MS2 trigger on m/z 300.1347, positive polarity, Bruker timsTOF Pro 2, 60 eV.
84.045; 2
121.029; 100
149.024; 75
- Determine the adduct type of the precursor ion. [M+H]+
- Mass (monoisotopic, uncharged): 299.1270
- Empirical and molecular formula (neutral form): C16H17N3O3
- Structural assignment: Cc1cc(NC(=O)c2ccc3c(c2)OCO3)nc(C(C)C)n1
